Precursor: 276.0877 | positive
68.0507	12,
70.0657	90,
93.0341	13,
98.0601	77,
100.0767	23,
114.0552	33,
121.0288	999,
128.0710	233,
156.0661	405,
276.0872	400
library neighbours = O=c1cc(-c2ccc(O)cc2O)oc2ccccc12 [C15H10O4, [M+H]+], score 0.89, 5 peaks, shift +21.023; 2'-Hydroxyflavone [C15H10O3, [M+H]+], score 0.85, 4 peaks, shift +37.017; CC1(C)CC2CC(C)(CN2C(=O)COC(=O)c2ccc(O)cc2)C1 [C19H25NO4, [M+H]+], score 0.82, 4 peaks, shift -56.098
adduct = [M+H-NH3]+
candidate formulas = C11H17FN2O6 (-0.3 ppm), C14H16N2O5 (+3.6 ppm), C11H20ClF3O3 (+5.7 ppm); 38 CHNOPSFCl formulas within 10 ppm
formula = C14H16N2O5
diagnostic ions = 70.0657 = pyrrolinium (proline/pyrrolidine immonium)
groups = carboxylic acid, amide, benzene ring, pyrrolidine
smiles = NC(=O)c1ccc(OCC(=O)N2CCCC2C(=O)O)cc1
instrument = Bruker timsTOF Pro 2
collision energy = 20 eV
